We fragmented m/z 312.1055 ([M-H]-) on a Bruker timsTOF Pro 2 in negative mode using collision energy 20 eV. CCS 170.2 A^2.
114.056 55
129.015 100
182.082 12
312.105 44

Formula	C15H17F2NO4
Fragments	182.082 C9H12NO3-; 129.015 C6H3F2O-; 114.056 C5H8NO2-
Groups	carboxylic acid, amide, benzene ring, pyrrolidine, aryl fluoride
Smiles	O=C(O)C1CCCN1C(=O)CCCOc1ccc(F)cc1F
